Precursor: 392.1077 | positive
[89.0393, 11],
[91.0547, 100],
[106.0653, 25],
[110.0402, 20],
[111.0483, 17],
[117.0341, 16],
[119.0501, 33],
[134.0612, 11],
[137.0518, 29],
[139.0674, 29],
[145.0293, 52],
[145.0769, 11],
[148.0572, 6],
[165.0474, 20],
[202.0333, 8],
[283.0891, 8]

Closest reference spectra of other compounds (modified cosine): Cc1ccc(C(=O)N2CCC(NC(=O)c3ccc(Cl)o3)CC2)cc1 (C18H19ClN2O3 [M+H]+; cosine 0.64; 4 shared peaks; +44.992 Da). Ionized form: [M+H]+. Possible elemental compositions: C18H18FN3O4S (+0.6 ppm), C16H15F2N7OS (-5.8 ppm), C11H27ClN5O2PS2 (-7.2 ppm), C15H22ClN3O5S (+9.1 ppm); 149 CHNOPSFCl formulas within 10 ppm. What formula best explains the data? C18H18FN3O4S. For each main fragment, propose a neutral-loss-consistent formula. 165.0474 C8H9N2S+; 139.0674 C7H8FN2+; 137.0518 C7H6FN2+; 106.0653 C7H8N+; 91.0547 C7H7+. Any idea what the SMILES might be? NC(=O)c1ccc(CC(=O)Nc2cc(N3CCCS3(=O)=O)ccc2F)cc1. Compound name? 4-({[5-(1,1-dioxo-1lambda6,2-thiazolidin-2-yl)-2-fluorophenyl]carbamoyl}methyl)benzamide. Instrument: Bruker timsTOF Pro 2. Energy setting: 60 eV. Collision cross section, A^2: 179.3.
